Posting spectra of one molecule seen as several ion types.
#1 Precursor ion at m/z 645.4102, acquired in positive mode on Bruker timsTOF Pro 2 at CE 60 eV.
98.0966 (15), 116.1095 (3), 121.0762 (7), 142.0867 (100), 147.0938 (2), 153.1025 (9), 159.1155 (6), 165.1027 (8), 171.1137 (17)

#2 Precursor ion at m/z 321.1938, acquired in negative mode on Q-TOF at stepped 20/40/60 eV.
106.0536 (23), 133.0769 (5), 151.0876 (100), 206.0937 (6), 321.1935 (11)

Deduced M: 322.2015 from 645.4102 as [2M+H]+; 322.2011 from 321.1938 as [M-H]-.
Empirical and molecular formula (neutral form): C16H26N4O3
Main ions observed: from the [2M+H]+ precursor, 171.1137 C8H15N2O2+; 165.1027 C9H13N2O+; 153.1025 C8H13N2O+; 142.0867 C7H12NO2+; 98.0966 C6H12N+
Elucidated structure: CC(O)C1CCCN1C(=O)NCC1CCCOC1c1cn[nH]c1
Name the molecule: (2R)-2-(1-hydroxyethyl)-N-{[(2RS,3SR)-2-(1H-pyrazol-4-yl)oxan-3-yl]methyl}pyrrolidine-1-carboxamide
